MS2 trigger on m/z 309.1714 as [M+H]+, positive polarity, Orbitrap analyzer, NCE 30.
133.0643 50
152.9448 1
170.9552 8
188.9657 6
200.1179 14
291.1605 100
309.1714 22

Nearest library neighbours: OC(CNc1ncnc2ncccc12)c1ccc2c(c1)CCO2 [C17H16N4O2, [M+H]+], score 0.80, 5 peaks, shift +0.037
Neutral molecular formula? C18H20N4O
Determine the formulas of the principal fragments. 291.1605 C18H19N4+; 133.0643 C9H9O+
Parent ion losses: H2O (water) to 291.1605
State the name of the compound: 3,4-DIMETHYL-N-[2-(PROPAN-2-YL)-[1,2,4]TRIAZOLO[1,5-A]PYRIDIN-8-YL]BENZAMIDE
Molecular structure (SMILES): n1c(C(C)C)nc2c(NC(=O)c3ccc(C)c(C)c3)cccn12
